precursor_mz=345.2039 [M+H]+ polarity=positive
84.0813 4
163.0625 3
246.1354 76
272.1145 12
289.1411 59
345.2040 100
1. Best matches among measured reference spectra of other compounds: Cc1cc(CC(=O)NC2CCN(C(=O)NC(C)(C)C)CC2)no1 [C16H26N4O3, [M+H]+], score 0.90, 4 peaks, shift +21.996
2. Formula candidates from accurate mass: C17H24N6O2 (+1.6 ppm), C19H30F2OS (-5.6 ppm), C12H30FN4O4P (-6.5 ppm), C10H29FN8S2 (+7.4 ppm); 38 CHNOPSFCl formulas within 10 ppm
3. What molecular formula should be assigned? C17H24N6O2
4. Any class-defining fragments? 84.0813 = tetrahydropyridinium (piperidine type)
5. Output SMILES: CC(C)(C)NC(=O)N1CCC(NC(=O)c2ccc3nncn3c2)CC1
6. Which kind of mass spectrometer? Bruker timsTOF Pro 2
7. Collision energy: 20 eV
8. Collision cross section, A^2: 185.3
